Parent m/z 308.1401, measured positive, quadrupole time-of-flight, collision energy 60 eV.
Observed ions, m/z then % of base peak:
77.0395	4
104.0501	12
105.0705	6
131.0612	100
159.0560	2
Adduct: [M+H]+
Diagnostic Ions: 77.0395 = phenyl
Formula: C18H17N3O2
Groups: amide, benzene ring, pyridine
Smiles: CC1Oc2ccccc2C1NC(=O)Cc1c[nH]c2ncccc12
